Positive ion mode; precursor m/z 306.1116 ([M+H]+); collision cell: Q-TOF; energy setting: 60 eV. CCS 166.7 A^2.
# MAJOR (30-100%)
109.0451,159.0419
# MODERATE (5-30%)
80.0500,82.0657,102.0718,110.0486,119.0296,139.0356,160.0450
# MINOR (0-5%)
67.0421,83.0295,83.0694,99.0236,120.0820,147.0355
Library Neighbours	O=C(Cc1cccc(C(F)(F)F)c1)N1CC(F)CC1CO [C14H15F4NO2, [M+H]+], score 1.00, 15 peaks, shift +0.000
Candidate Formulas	C10H21ClFNO6 (+0.6 ppm), C14H15F4NO2 (+1.4 ppm), C8H20FN3O6S (-4.5 ppm), C9H18F3N3O3S (+7.3 ppm); 47 CHNOPSFCl formulas within 10 ppm
Formula	C14H15F4NO2
Smiles	O=C(Cc1ccc(C(F)(F)F)cc1)N1CC(F)CC1CO
